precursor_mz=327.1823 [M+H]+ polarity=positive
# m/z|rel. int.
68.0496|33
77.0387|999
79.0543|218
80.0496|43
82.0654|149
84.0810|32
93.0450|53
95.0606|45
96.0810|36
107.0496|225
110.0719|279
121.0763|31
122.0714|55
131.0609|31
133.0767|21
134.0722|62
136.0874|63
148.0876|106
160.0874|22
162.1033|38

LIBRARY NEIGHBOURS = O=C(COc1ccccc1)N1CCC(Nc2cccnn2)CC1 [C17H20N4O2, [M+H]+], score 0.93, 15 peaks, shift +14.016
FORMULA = C18H22N4O2
FRAGMENTS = 110.0719 C5H8N3+, 107.0496 C7H7O+, 77.0387 C6H5+
DIAGNOSTIC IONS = 77.0387 = phenyl
NAME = 1-{4-[(6-methylpyridazin-3-yl)amino]piperidin-1-yl}-2-phenoxyethan-1-one
SMILES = Cc1ccc(NC2CCN(C(=O)COc3ccccc3)CC2)nn1
INSTRUMENT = Bruker timsTOF Pro 2
COLLISION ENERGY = 60 eV
CCS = 171.9
